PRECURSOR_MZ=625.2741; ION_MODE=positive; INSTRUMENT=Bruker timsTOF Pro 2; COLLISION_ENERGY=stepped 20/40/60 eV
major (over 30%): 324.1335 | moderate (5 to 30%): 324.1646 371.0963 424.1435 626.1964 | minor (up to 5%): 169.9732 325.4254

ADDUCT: [2M+Na]+
FORMULA: C16H19N3O3
RDBE: 9
